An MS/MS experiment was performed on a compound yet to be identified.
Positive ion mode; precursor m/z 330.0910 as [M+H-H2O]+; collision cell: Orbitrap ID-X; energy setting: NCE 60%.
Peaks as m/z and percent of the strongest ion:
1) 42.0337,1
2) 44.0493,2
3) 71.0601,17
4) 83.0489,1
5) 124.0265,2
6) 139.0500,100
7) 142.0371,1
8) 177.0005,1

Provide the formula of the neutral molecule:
C16H17N3O4S
Output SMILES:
COc1nn(C)cc1C(=O)NCC(O)c1ccc(-c2ccco2)s1
